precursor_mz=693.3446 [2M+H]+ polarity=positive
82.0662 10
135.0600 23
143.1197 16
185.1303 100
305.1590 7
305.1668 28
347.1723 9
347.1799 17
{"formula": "C19H23FN2O3", "fragments": "185.1303 C9H17N2O2+; 143.1197 C7H15N2O+; 135.0600 C9H8F+; 82.0662 C5H8N+", "smiles": "CC(=O)N1CCOC2CCN(C(=O)CC=Cc3ccccc3F)CC21", "instrument": "Bruker timsTOF Pro 2", "collision_energy": "60 eV", "ccs": "255.6"}
